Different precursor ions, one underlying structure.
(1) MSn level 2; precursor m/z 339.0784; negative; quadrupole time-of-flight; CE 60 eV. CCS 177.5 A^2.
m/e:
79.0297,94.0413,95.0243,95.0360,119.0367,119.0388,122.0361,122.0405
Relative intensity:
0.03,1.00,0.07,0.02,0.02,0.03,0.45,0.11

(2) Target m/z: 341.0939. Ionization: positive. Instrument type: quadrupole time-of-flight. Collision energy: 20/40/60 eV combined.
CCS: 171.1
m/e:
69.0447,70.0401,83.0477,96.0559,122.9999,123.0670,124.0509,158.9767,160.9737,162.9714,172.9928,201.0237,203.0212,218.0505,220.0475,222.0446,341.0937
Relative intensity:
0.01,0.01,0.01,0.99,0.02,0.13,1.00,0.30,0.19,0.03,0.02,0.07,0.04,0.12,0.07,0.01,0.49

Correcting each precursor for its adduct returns 340.0857 from 339.0784 as [M-H]-; 340.0866 from 341.0939 as [M+H]+.
formula: C15H18Cl2N4O
fragments: from the [M-H]- precursor, 122.0361 C5H4N3O-; 94.0413 C4H4N3-
smiles: CC(C)(CNC(=O)CCc1nnc[nH]1)c1ccc(Cl)c(Cl)c1
name: N-[2-(3,4-dichlorophenyl)-2-methylpropyl]-3-(4H-1,2,4-triazol-3-yl)propanamide
